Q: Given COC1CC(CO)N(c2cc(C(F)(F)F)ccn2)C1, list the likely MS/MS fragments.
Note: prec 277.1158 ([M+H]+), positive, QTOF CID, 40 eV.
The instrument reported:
m=83.049 i=0.06 <C5H7O+>
m=117.058 i=0.10
m=146.022 i=0.41 <C6H3F3N+>
m=162.045 i=0.10
m=163.048 i=0.13 <C6H6F3N2+>
m=173.033 i=0.07 <C7H4F3N2+>
m=175.048 i=0.22 <C7H6F3N2+>
m=185.045 i=0.07 <C9H6F3N+>
m=186.049 i=0.13
m=187.048 i=1.00 <C8H6F3N2+>
m=189.063 i=0.32 <C8H8F3N2+>
m=199.048 i=0.17 <C9H6F3N2+>
m=200.062 i=0.17
m=201.064 i=0.63 <C9H8F3N2+>
m=212.056 i=0.16 <C10H7F3N2+>
m=215.080 i=0.09 <C10H10F3N2+>
m=219.074 i=0.08 <C9H10F3N2O+>
m=227.079 i=0.92 <C11H10F3N2+>
m=245.090 i=0.14 <C11H12F3N2O+>
m=259.106 i=0.23 <C12H14F3N2O+>
CCS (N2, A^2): 156.3
